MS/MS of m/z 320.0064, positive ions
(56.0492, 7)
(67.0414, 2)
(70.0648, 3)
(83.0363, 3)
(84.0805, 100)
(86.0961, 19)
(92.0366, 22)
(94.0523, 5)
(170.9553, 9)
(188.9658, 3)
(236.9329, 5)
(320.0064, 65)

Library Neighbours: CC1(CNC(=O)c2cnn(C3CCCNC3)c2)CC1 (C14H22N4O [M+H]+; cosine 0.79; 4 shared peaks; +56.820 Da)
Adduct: [M+H]+
Formula: C10H14BrN3O2S
Fragments: 92.0366 C5H4N2+; 86.0961 C5H12N+; 84.0805 C5H10N+
Diagnostic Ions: 84.0805 = tetrahydropyridinium (piperidine type)
Smiles: Nc1ncc(Br)cc1S(=O)(=O)N1CCCCC1
Instrument: Orbitrap ID-X, MSn scans merged into one pseudo-MS2
Collision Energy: merged NCE 15/20/30/40/60
